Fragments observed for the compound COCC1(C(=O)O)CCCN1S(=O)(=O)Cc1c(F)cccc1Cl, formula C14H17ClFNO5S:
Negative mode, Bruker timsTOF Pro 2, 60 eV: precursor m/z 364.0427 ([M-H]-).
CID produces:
143.0073=100 C7H5ClF-
82.0662=33 C5H8N-
158.0822=27 C7H12NO3-
93.9874=26
121.9828=23
185.9543=18 C7H3ClO2S-
141.9998=17
104.9800=15
149.9785=11
80.0501=11 C5H6N-
188.9556=10
158.0873=4
80.9804=4
152.9915=3
150.0119=3
202.0401=3
152.9838=2
Ion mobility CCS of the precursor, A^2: 175.8
